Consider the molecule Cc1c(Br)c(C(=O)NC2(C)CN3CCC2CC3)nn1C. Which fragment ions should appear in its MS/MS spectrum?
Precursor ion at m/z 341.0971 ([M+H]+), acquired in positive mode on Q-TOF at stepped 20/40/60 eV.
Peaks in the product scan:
mass/charge Height      ion
-----------------------------------
82.066      4           C5H8N+
95.086      2           C7H11+
96.081      9           C6H10N+
124.112     19          C8H14N+
142.123     3
199.982     5           C6H7BrN3+
200.966     28          C6H6BrN2O+
201.984     4
217.992     3           C6H9BrN3O+
268.045     3           C11H15BrN3+
341.098     100         C14H22BrN4O+
